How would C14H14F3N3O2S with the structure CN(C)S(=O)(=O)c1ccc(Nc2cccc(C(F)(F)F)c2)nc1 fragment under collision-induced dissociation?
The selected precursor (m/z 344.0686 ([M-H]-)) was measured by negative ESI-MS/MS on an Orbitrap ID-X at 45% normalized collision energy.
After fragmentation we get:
# m/z, relative abundance, label
236.057, 100, 
252.052, 26, 
344.068, 11, C14H13F3N3O2S-
235.049, 9, C12H6F3N2-
300.018, 5, C12H7F3N2O2S-
239.044, 4, 
